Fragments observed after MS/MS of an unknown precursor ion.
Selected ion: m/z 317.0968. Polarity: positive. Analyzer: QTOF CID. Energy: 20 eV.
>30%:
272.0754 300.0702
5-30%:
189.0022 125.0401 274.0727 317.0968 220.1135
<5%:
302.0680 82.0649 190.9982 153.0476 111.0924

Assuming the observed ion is [M+H]+, M is 317.0968 - 1.0073 = 316.0895 Da.
Within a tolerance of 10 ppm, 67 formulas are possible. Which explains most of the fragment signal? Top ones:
C11H11F3N6O2 -0.1 ppm, 90%
C13H17FN2O4S +0.7 ppm, 93%
C10H22Cl2N4OS +1.2 ppm, 73%
C9H16N8OS2 +2.1 ppm, 86%
Tie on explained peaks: C13H17FN2O4S vs C11H11F3N6O2. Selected C13H17FN2O4S at +0.7 ppm, RDBE 6.
Assigned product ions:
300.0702 C13H15FNO4S+, loss of ammonia (H3N)
272.0754 C12H15FNO3S+, loss of formamide (or NH3 + CO) (CH3NO)
189.0022 C7H6FO3S+, loss of C6H12N2O
125.0401 C7H6FO+, loss of C6H12N2O3S
Fragment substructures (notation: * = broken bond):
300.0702 *C(=O)C1CN(S(=O)(=O)c2ccc(F)c(OC)c2)CC1C
272.0754 *C1CN(S(=O)(=O)c2ccc(F)c(OC)c2)CC1C
189.0022 *S(=O)(=O)c1ccc(F)c(OC)c1
125.0401 *c1ccc(F)c(OC)c1
Best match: c1c(S(=O)(=O)N2CC(C)C(C(N)=O)C2)ccc(F)c1OC [C13H17FN2O4S]
